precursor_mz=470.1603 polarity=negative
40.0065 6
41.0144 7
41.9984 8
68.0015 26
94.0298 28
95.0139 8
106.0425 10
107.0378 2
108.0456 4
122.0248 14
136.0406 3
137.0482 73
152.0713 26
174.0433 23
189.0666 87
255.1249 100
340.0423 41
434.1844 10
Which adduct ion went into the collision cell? [M+Cl]-. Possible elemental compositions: C16H30F4N3O4P (-0.2 ppm), C23H25N5O4 (+0.6 ppm), C14H35FN5O3PS2 (+1.4 ppm), C19H32F2N3O2PS (-2.7 ppm); 70 CHNOPSFCl formulas within 5 ppm. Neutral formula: C23H25N5O4. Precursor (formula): C23H25ClN5O4-. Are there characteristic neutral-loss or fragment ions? 41.9984 = cyanate. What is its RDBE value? 14. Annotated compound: 3-(3,5-DIMETHOXYPHENYL)-1-{3-[6-(MORPHOLIN-4-YL)PYRIDAZIN-3-YL]PHENYL}UREA. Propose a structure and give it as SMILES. COc1cc(NC(=O)Nc2cccc(-c3ccc(N4CCOCC4)nn3)c2)cc(OC)c1. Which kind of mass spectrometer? Orbitrap ID-X, MSn scans merged into one pseudo-MS2. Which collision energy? stepped or merged NCE 20/30/40/60.
